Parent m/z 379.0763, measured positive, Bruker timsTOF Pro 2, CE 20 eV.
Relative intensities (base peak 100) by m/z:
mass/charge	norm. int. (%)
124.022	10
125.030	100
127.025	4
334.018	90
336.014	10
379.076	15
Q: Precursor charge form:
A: [M+H]+
Q: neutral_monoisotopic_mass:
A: 378.0684
Q: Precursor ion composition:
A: C15H18F3N2O2S2+
Q: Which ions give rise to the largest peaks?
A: 334.018 C13H11F3NO2S2+, 125.030 C6H7NS+, 124.022 C6H6NS+
Q: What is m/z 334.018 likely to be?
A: C13H11F3NO2S2+
Q: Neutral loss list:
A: C2H7N (dimethylamine or ethylamine) to 334.018
Q: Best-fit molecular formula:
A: C15H17F3N2O2S2
Q: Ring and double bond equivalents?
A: 7
Q: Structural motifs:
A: tertiary amine; sulfonamide; benzene ring; thiophene; trifluoromethyl
Q: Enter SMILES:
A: CN(C)C(CNS(=O)(=O)c1ccc(C(F)(F)F)cc1)c1cccs1
